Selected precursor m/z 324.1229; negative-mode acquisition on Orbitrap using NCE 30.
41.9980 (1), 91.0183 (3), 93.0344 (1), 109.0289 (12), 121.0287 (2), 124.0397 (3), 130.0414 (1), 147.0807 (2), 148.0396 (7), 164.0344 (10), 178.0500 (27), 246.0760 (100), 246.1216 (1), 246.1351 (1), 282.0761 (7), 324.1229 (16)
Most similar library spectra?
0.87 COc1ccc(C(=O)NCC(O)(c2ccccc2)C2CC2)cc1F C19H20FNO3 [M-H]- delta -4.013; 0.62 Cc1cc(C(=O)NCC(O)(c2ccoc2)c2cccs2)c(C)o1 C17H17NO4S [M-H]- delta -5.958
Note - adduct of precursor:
[M-H]-
Neutral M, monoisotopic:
325.1314
Which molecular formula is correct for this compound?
C19H19NO4
Peak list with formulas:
282.0761 C16H12NO4-, 246.0760 C13H12NO4-, 178.0500 C9H8NO3-, 164.0344 C8H6NO3-, 148.0396 C8H6NO2-, 124.0397 C6H6NO2-, 109.0289 C6H5O2-
Enter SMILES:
O=C(NCC(O)(c1ccccc1)C1CC1)c1ccc2c(c1)OCO2
